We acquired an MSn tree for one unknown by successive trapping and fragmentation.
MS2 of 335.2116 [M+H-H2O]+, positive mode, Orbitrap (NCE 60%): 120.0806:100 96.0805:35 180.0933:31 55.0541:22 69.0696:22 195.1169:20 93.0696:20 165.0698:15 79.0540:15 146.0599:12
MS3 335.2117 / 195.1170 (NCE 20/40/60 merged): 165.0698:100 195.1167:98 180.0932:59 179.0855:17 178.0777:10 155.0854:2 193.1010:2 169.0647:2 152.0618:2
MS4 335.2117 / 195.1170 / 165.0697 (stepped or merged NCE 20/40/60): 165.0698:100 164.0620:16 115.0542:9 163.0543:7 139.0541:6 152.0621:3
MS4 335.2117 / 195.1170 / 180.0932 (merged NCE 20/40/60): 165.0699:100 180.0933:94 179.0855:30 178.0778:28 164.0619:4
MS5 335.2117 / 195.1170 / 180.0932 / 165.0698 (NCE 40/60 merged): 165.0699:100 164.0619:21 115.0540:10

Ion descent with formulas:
C22H27N2O+, minus C7H12N2O gives C15H15+, minus C2H6 gives C13H9+
C22H27N2O+, minus C7H12N2O gives C15H15+, minus CH3 gives C14H12+, minus CH3 gives C13H9+
1. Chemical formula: C22H28N2O2
2. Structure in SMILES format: Cc1ccc(C(O)(C(=O)NNC2CCCCC2)c2ccc(C)cc2)cc1
